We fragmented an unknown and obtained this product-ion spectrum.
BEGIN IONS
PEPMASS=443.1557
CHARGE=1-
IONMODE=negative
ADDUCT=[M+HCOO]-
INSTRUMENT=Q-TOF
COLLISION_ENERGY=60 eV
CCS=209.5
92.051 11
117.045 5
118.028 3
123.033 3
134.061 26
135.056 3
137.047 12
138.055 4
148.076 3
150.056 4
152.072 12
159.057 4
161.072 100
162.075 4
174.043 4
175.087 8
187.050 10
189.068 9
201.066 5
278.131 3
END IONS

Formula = C20H22N4O5
Smiles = COc1cc(OC)cc(N2CCC(NC(=O)c3cccc(NC(N)=O)c3)C2=O)c1
